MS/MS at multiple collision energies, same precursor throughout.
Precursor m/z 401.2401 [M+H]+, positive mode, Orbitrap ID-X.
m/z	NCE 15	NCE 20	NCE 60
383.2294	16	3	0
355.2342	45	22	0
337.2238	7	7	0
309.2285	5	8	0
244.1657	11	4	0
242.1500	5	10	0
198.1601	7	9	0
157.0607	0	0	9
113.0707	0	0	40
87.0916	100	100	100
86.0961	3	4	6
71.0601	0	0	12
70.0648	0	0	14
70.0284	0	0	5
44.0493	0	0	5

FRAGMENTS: 383.2294 C18H31N4O5+, 355.2342 C17H31N4O4+, 244.1657 C11H22N3O3+, 242.1500 C11H20N3O3+, 113.0707 C5H9N2O+, 87.0916 C4H11N2+, 71.0601 C3H7N2+, 70.0648 C4H8N+
FORMULA: C18H32N4O6
SMILES: CCC(C)C(NC(=O)N1CCN(C(=O)NC(C(=O)O)C(C)CC)CC1)C(=O)O
